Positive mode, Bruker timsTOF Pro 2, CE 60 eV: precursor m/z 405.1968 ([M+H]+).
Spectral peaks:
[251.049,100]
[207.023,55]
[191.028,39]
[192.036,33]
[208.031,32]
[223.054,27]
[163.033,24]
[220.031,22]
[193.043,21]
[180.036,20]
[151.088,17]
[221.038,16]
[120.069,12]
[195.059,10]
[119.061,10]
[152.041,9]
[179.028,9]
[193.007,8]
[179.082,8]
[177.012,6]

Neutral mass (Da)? 404.1882. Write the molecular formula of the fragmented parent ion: C20H29N4O3S+. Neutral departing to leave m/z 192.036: C11H21N2O2. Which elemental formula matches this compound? C20H28N4O3S. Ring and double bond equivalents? 9. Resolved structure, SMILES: COCc1nc(OC)c2c(C)c(C(=O)N3CCC4(CCCN4C)CC3)sc2n1. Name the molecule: 8-[4-methoxy-2-(methoxymethyl)-5-methylthieno[2,3-d]pyrimidine-6-carbonyl]-1-methyl-1,8-diazaspiro[4.5]decane.
